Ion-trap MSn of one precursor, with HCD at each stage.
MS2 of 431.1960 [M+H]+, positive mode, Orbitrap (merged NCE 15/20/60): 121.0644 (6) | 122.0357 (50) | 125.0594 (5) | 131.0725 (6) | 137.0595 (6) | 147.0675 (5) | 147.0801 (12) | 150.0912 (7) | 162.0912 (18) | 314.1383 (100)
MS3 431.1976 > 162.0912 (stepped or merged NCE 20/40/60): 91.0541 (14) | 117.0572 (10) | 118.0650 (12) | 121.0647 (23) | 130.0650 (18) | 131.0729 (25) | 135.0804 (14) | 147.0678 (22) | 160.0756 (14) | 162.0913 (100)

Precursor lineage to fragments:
C26H27N2O4+ -(C16H15NO3)-> C10H12NO+
1. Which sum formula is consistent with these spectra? C26H26N2O4
2. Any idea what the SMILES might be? COc1ccc(C(CNC(=O)COc2ccccc2OC)c2c[nH]c3ccccc23)cc1
3. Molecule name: N-[2-(1H-indol-3-yl)-2-(4-methoxyphenyl)ethyl]-2-(2-methoxyphenoxy)acetamide
